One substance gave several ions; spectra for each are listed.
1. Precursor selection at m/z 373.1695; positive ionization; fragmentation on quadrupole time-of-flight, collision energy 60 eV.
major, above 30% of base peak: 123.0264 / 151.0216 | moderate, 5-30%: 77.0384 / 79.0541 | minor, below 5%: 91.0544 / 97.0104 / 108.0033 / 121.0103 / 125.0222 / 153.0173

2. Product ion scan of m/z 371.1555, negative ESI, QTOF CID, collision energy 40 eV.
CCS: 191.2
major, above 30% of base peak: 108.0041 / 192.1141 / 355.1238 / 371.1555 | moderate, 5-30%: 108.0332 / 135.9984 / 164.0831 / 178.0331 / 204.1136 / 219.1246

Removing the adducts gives 372.1622 from 373.1695 as [M+H]+, 372.1628 from 371.1555 as [M-H]-.
{"formula": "C19H24N4O2S", "fragments": "from the [M+H]+ precursor, 151.0216 C8H7OS+; 123.0264 C7H7S+; 108.0033 C6H4S+; 79.0541 C6H7+; 77.0384 C6H5+", "name": "N,N-dimethyl-3-{1-[4-(methylsulfanyl)benzoyl]piperidin-3-yl}-1H-pyrazole-4-carboxamide", "smiles": "S(C)c1ccc(C(=O)N2CCCC(c3n[nH]cc3C(=O)N(C)C)C2)cc1"}
